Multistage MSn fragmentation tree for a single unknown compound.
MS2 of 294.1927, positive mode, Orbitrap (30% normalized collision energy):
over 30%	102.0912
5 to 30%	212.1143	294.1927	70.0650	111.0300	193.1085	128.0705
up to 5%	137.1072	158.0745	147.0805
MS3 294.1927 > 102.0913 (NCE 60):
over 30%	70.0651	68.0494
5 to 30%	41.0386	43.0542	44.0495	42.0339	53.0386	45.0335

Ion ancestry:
C14H24N5O2+ -(C9H12N4O)-> C5H12NO+
1. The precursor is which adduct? [M+H]+
2. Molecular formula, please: C14H23N5O2
3. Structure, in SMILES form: COC1CCN(C(=O)Nc2ncn(C3CCCCC3)n2)C1
